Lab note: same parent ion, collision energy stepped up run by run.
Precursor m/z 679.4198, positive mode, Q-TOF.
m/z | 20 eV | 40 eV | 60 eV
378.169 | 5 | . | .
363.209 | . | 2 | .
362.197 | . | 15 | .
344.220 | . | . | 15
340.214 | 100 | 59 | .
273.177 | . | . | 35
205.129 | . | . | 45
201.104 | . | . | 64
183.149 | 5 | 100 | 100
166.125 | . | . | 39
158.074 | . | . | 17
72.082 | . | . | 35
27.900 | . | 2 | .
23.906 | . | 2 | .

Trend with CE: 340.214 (C19H26N5O+) dominant early, 183.149 (C10H19N2O+) dominant late.
1. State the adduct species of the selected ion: [2M+H]+
2. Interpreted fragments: 340.214 C19H26N5O+; 201.104 C12H13N2O+; 183.149 C10H19N2O+; 72.082 C4H10N+
3. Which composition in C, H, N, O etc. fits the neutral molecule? C19H25N5O
4. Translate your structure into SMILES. C(NC1CCC(C(=O)N2CCCC2)C1)(c1cccnc1)c1ncc[nH]1
5. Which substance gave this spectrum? (1S,3R)-N-[(1H-imidazol-2-yl)(pyridin-3-yl)methyl]-3-(pyrrolidine-1-carbonyl)cyclopentan-1-amine
